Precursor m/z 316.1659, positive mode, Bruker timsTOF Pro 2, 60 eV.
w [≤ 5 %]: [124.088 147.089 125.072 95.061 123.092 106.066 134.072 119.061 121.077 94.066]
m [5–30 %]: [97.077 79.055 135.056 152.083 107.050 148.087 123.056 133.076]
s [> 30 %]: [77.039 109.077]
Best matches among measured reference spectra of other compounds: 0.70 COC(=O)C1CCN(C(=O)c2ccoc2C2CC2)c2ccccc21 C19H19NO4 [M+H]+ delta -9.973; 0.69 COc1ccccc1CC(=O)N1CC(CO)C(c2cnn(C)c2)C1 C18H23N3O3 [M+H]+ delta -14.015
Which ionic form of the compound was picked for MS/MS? [M+H]+
Which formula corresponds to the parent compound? C17H21N3O3
Formula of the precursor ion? C17H22N3O3+
Interpreted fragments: 152.083 C7H10N3O+; 148.087 C8H10N3+; 135.056 C7H7N2O+; 109.077 C6H9N2+; 107.050 C7H7O+; 97.077 C5H9N2+; 79.055 C6H7+; 77.039 C6H5+
Substructure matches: amide, benzene ring, pyrazole
Elucidated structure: Cc1c(C2OCCC2NC(=O)COc2ccccc2)cnn1C
